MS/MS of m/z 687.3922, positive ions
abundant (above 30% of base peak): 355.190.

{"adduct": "[2M+Na]+", "formula": "C18H25FN4O", "fragments": "355.190 C18H25FN4NaO+", "instrument": "Bruker timsTOF Pro 2", "collision_energy": "40 eV", "ccs": "270.6"}
